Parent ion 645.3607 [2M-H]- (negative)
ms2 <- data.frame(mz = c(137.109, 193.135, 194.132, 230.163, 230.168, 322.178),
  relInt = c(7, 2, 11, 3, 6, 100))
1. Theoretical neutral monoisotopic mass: 323.1845
2. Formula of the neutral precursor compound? C16H25N3O4
3. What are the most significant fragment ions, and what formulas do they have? 322.178 C16H24N3O4-, 194.132 C10H16N3O-, 137.109 C8H13N2-
4. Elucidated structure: CC(C)(C)n1nc(C(=O)N(CC(=O)O)C2CCOCC2)cc1C
5. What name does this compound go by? 2-[1-(1-tert-butyl-5-methyl-1H-pyrazol-3-yl)-N-(oxan-4-yl)formamido]acetic acid
6. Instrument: Bruker timsTOF Pro 2
7. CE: stepped 20/40/60 eV
8. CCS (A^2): 254.3
